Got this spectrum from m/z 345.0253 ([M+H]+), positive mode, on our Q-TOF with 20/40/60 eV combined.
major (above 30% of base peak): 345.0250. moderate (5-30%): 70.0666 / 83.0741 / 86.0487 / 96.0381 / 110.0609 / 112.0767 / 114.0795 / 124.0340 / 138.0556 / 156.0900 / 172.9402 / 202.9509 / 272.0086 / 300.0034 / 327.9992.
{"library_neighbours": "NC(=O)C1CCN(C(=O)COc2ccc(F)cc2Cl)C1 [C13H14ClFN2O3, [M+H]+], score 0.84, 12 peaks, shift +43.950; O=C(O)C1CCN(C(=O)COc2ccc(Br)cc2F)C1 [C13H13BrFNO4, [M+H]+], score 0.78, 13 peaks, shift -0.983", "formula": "C13H14BrFN2O3", "precursor_ion": "C13H15BrFN2O3+", "fragments": "327.9992 C13H12BrFNO3+; 300.0034 C12H12BrFNO2+; 272.0086 C11H12BrFNO+; 202.9509 C7H5BrFO+; 156.0900 C7H12N2O2+; 114.0795 C5H10N2O+; 112.0767 C6H10NO+; 96.0381 C6H5F+", "smiles": "c1cc(Br)cc(F)c1OCC(=O)N1CCC(C(N)=O)C1"}
